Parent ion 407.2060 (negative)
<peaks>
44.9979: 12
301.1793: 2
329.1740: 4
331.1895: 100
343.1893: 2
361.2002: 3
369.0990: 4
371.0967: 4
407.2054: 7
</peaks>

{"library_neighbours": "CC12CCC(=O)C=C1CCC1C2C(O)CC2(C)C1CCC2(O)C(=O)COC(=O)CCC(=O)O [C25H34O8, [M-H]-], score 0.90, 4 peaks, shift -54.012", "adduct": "[M+HCOO]-", "neutral_mass": "362.2093", "formula": "C21H30O5", "fragments": "331.1895 C20H27O4-; 329.1740 C20H25O4-", "class": "Steroids and steroid derivatives / Hydroxysteroids", "np_class": "Terpenoids; Steroids; Pregnane steroids", "smiles": "CC12CC(O)C3C(CCC4=CC(=O)CCC43C)C1CCC2(O)C(=O)CO", "name": "hydrocortisone", "reported_from": "Homo sapiens", "instrument": "Orbitrap ID-X", "collision_energy": "NCE 20"}
